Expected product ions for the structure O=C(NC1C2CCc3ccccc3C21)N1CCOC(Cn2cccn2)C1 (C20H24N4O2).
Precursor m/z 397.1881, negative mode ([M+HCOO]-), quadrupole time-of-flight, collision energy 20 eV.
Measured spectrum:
mass/charge = 351.1815,184.0764,67.0295,351.1760,119.0358
RA = 100,52,18,13,9
assignment = C20H23N4O2-,C12H10NO-,C3H3N2-,-,-
Ion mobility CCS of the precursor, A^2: 202.4
